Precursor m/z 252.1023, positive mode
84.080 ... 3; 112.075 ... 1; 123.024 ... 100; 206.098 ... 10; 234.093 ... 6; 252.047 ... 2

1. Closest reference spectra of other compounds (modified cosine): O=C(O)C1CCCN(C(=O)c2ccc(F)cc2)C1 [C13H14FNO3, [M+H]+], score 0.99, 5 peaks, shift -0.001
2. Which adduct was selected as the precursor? [M+H]+
3. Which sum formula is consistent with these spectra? C13H14FNO3
4. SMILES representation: O=C(O)C1CCCN(C(=O)c2ccccc2F)C1
5. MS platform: Orbitrap ID-X
6. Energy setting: NCE 30%
